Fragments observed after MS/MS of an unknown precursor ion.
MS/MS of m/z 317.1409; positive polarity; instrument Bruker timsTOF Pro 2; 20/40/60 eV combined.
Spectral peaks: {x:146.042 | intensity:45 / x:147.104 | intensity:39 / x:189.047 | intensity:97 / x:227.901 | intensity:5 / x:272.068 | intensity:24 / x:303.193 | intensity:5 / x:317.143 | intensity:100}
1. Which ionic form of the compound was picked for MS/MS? [M+H]+
2. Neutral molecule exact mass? 316.1336
3. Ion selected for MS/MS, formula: C16H18FN4O2+
4. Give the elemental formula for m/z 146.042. C9H5FN+
5. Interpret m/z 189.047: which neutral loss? C6H12N2O
6. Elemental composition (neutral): C16H17FN4O2
7. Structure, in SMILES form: NC(=O)C1CCCN(C(=O)c2cncn2-c2ccc(F)cc2)C1
